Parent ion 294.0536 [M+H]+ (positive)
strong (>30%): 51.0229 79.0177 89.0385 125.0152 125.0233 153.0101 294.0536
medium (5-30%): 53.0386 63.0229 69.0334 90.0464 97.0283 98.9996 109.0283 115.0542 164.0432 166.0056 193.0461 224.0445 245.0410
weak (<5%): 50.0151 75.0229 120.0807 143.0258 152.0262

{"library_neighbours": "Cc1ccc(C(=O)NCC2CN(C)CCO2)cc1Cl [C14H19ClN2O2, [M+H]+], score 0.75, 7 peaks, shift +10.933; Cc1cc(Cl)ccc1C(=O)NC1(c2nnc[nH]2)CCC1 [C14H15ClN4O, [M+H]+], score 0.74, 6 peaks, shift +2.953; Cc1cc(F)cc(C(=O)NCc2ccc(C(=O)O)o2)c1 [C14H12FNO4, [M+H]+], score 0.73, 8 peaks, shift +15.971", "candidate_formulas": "C10H13F2N3OS2 (-1.7 ppm), C14H12ClNO4 (+2.9 ppm), C20H7NO2 (-4.6 ppm); 26 CHNOPSFCl formulas within 5 ppm", "formula": "C14H12ClNO4", "groups": "carboxylic acid; amide; benzene ring; furan; aryl chloride", "smiles": "Cc1cc(Cl)ccc1C(=O)NCc1ccc(C(=O)O)o1", "instrument": "Orbitrap ID-X, MSn scans merged into one pseudo-MS2", "collision_energy": "stepped or merged NCE 20/30/40/60"}
